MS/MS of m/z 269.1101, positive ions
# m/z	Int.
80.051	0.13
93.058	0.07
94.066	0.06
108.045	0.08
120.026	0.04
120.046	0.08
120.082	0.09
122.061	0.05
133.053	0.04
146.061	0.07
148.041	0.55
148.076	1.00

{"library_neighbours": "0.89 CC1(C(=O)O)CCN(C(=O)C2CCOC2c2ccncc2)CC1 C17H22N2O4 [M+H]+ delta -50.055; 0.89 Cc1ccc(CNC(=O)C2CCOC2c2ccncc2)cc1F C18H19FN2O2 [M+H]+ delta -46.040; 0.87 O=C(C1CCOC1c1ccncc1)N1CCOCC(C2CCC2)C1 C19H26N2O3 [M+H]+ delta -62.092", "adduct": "[M+H]+", "candidate_formulas": "C13H14F2N2O2 (+1.8 ppm), C10H15F3N2O3 (-2.4 ppm), C18H17Cl (+3.5 ppm), C8H15ClF2N6 (+5.0 ppm), C6H11F3N8O (+7.6 ppm); 20 CHNOPSFCl formulas within 10 ppm", "formula": "C13H14F2N2O2", "fragments": "148.041 C8H6NO2+, 146.061 C6H9FNO2+, 120.026 C4H4F2NO+", "name": "rac-4-[(2R,3R)-3-(3,3-difluoroazetidine-1-carbonyl)oxolan-2-yl]pyridine", "smiles": "O=C(C1CCOC1c1ccncc1)N1CC(F)(F)C1", "instrument": "Bruker timsTOF Pro 2", "collision_energy": "40 eV", "ccs": "161.2"}
